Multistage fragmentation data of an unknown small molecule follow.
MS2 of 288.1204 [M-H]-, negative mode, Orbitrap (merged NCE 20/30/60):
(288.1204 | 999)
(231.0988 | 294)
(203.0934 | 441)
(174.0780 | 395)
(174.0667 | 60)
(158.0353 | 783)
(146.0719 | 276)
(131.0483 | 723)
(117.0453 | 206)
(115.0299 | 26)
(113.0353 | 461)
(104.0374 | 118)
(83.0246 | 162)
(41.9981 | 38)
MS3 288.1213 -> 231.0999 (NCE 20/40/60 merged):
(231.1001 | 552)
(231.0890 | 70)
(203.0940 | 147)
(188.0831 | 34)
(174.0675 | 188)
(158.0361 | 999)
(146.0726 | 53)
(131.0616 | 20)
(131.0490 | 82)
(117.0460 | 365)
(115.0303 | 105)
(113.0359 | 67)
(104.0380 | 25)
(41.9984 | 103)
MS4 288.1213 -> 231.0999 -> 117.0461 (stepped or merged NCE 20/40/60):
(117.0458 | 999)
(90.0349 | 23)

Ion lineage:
C12H14N7O2- -(C2H3NO)-> C10H11N6O- -(C3H6N4O)-> C7H5N2-
Formula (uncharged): C12H15N7O2
State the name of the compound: 2-amino-N-({[3-(1-methyl-1H-1,2,3,4-tetrazol-5-yl)phenyl]carbamoyl}methyl)acetamide
Structure, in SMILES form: C(N)C(=O)NCC(=O)Nc1cccc(-c2nnnn2C)c1
